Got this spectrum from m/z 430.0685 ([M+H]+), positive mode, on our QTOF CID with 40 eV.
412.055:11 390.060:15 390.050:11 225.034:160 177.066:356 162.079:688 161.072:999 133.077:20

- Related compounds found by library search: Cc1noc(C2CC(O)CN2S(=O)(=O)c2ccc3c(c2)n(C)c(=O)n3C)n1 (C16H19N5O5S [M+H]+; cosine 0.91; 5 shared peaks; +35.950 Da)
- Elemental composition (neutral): C17H14F3N3O5S
- Exercise: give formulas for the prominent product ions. 162.079 C9H10N2O+
- Structure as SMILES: O=C(O)c1ccc(NS(=O)(=O)c2ccc3c(c2)n(C)c(=O)n3C)cc1C(F)(F)F
